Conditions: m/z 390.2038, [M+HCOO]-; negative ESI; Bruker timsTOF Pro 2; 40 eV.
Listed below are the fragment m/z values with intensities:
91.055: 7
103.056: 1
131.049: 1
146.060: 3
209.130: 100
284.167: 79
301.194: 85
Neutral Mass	345.2052
Formula	C19H27N3O3
Rdbe	8
Name	2-(carbamoylamino)-N-{6-oxaspiro[4.5]decan-9-yl}-3-phenylpropanamide
Smiles	NC(=O)NC(Cc1ccccc1)C(=O)NC1CCOC2(CCCC2)C1
